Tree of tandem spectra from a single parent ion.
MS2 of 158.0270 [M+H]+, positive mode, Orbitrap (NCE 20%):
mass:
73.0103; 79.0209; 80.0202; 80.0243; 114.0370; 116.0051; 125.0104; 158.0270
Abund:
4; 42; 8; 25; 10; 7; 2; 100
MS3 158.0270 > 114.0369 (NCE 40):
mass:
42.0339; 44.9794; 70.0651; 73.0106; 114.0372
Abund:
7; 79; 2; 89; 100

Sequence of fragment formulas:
C6H8NO2S+ -(CO2)-> C5H8NS+
Which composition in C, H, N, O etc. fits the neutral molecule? C6H7NO2S
Enter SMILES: Cc1nc(C)c(C(=O)O)s1
